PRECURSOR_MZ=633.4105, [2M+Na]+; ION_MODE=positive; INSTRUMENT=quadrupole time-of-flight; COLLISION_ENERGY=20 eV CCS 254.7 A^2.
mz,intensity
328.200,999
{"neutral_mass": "305.2103", "formula": "C17H27N3O2"}
